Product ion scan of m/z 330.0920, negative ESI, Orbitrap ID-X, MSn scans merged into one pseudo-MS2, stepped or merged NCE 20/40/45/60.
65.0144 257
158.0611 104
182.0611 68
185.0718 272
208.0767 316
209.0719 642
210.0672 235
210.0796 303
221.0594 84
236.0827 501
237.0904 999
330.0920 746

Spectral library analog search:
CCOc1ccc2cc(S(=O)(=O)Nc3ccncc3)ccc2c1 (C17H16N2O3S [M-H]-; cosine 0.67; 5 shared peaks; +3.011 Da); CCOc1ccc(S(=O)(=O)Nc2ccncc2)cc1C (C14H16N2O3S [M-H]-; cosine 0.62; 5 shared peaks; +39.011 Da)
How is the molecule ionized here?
[M-H]-
Suggest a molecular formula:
C16H17N3O3S
What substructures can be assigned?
sulfonamide; benzene ring; pyridine; pyrazole
Predicted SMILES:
CCOc1ccc(S(=O)(=O)Nc2ccn3nccc3c2)cc1C
